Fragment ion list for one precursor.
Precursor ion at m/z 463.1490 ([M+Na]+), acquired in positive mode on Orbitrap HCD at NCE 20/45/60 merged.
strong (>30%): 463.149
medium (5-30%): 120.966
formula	C21H29O8P
name	Prednisolone phosphate
smiles	CC12C=CC(=O)C=C1CCC1C2C(O)CC2(C)C1CCC2(O)C(=O)COP(=O)(O)O
